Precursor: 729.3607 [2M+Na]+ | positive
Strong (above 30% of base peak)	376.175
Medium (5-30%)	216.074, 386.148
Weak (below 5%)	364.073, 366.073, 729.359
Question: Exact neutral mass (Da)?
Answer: 353.1852
Question: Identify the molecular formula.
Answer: C19H23N5O2
Question: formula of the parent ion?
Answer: C38H46N10NaO4+
Question: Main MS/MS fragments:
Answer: 376.175 C19H23N5NaO2+
Question: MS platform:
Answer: Bruker timsTOF Pro 2
Question: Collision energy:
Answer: 20/40/60 eV combined
Question: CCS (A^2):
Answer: 265.7
